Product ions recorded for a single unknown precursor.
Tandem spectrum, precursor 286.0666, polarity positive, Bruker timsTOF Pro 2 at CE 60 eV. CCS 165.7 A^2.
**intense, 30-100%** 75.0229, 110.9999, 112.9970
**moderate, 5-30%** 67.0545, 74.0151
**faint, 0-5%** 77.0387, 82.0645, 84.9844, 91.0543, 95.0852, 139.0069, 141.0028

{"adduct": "[M+H-H2O]+", "formula": "C13H18ClNO3S", "smiles": "O=S(=O)(NCC(O)C1CCCC1)c1cccc(Cl)c1"}
